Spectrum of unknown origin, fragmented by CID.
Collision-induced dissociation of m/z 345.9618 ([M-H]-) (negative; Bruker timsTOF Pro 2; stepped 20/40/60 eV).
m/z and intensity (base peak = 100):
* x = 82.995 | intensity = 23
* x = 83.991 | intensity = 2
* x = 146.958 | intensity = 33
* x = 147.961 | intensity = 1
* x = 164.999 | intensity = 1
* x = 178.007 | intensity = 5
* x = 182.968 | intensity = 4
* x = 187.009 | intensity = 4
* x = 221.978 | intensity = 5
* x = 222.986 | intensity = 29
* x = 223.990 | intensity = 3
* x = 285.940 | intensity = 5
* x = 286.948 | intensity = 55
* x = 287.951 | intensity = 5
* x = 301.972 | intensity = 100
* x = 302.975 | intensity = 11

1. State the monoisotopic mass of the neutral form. 346.9689
2. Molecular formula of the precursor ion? C12H9ClNO5S2-
3. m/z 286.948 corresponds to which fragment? C10H6ClNO3S2-
4. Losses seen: CO2 (carbon dioxide) to 301.972
5. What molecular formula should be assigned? C12H10ClNO5S2
6. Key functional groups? carboxylic acid; methoxy; aniline nitrogen; sulfonamide; benzene ring; thiophene; aryl chloride
7. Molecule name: 6-chloro-3-methoxy-2-(thiophene-3-sulfonamido)benzoic acid
8. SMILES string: c1(Cl)ccc(OC)c(NS(=O)(=O)c2ccsc2)c1C(=O)O
